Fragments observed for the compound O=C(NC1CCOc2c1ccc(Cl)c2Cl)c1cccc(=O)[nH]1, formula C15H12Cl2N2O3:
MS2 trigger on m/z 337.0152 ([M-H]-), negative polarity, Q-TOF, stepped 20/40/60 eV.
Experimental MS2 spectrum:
94.030 (45) "C5H4NO-"
137.036 (39) "C6H5N2O2-"
160.957 (49) "C6H3Cl2O-"
185.951 (27) "C7H2Cl2NO-"
187.968 (28) "C7H4Cl2NO-"
273.008 (16) "C13H6ClN2O3-"
308.985 (100) "C13H7Cl2N2O3-"
337.016 (88) "C15H11Cl2N2O3-"
